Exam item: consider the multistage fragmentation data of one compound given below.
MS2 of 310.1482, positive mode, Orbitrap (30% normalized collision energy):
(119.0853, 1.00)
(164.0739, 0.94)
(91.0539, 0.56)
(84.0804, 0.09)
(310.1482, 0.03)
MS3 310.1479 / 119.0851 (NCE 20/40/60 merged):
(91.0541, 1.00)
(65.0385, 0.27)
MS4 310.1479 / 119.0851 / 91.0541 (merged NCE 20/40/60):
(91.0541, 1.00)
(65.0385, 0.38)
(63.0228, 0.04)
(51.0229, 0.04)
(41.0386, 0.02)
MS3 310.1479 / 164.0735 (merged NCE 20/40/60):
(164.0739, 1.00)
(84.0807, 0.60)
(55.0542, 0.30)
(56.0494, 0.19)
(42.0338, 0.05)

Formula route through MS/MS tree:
C16H24NO3S+, minus C7H13NO3S gives C9H11+, minus C2H4 gives C7H7+
C16H24NO3S+, minus C10H10O gives C6H14NO2S+
1. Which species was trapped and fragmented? [M+H]+
2. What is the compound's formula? C16H23NO3S
3. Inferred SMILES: CCC(C(=O)N1CCC(S(C)(=O)=O)CC1)c1ccccc1
